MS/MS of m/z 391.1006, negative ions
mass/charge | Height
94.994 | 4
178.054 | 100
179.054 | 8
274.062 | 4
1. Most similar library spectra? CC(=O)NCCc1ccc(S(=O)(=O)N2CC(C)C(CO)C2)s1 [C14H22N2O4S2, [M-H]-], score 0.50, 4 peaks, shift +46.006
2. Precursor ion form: [M+HCOO]-
3. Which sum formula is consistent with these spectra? C14H22N2O4S2
4. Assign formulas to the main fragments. 178.054 C6H12NO3S-; 94.994 C5H3S-
5. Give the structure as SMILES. CC(=O)NCCc1ccc(S(=O)(=O)N2CC(OC(C)C)C2)s1
6. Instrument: Bruker timsTOF Pro 2
7. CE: 40 eV
8. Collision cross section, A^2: 194.3
